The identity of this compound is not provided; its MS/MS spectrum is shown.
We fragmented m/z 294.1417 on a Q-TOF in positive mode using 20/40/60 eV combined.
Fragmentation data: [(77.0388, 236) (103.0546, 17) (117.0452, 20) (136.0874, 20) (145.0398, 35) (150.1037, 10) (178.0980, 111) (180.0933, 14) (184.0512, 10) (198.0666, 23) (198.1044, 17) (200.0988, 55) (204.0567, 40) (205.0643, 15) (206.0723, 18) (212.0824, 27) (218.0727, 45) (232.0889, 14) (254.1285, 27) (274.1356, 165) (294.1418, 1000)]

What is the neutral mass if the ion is [M+H]+? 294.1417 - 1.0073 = 293.1344 Da.
A 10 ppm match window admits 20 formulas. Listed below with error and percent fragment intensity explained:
C17H21ClFN -0.8 ppm, 49%
C10H15N9O2 -1.5 ppm, 48%
C15H17F2N3O +1.6 ppm, 83%
A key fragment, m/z 178.0980, matches C9H12N3O+ derived from C15H17F2N3O and has no counterpart in C17H21ClFN.
The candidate C15H17F2N3O wins on explained fragment intensity; error +1.6 ppm, RDBE 8.
Sub-formulas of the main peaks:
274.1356 C15H17FN3O+, loss of hydrogen fluoride (FH)
218.0727 C11H9FN3O+, loss of C4H9F
200.0988 C9H12F2N3+, loss of C6H6O
178.0980 C9H12N3O+, loss of C6H6F2
77.0388 C6H5+, loss of C9H13F2N3O; phenyl
Observed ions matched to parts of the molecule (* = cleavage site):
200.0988 *C(F)(F)c1nnc2n1CC(C)(C)CC2
77.0388 *c1ccccc1
Hit: 3-[difluoro(phenoxy)methyl]-6,6-dimethyl-5H,6H,7H,8H-[1,2,4]triazolo[4,3-a]pyridine, C15H17F2N3O, CC1(C)CCc2nnc(C(F)(F)Oc3ccccc3)n2C1
